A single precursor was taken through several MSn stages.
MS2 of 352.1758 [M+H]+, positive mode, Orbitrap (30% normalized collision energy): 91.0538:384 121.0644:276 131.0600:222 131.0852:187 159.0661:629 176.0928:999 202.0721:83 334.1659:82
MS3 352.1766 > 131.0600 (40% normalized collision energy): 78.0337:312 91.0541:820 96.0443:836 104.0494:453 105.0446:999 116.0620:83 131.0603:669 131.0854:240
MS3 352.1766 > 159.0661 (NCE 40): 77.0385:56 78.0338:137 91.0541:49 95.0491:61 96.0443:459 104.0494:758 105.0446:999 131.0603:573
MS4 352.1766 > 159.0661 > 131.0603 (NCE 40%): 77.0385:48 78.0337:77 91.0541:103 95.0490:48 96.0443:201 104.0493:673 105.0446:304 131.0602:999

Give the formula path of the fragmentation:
C19H22N5O2+ -(C11H15NO2)-> C8H7N4+ -(N2)-> C8H7N2+
1. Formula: C19H21N5O2
2. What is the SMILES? CC(O)(CCc1ccccc1)C(=O)NCc1nc(-c2ccccn2)n[nH]1
